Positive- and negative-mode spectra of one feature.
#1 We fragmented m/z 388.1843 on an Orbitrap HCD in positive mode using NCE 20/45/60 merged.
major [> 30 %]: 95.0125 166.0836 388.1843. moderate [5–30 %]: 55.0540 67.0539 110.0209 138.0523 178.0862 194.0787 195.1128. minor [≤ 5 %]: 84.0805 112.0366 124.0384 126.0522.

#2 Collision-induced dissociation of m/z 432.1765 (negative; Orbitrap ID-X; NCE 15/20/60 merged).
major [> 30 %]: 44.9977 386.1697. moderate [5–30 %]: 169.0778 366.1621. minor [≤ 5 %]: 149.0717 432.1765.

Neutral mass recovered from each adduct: 387.1770 from 388.1843 as [M+H]+; 387.1783 from 432.1765 as [M+HCOO]-.
Give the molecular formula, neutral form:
C18H24F3N3O3
Give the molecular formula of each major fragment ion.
from the [M+HCOO]- precursor, 386.1697 C18H23F3N3O3-, 366.1621 C18H22F2N3O3-, 169.0778 C8H10FN2O-, 149.0717 C8H9N2O-
SMILES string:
O=C(NC1CCN(C(=O)c2ccoc2)CC1)C1CCCN(CC(F)(F)F)C1
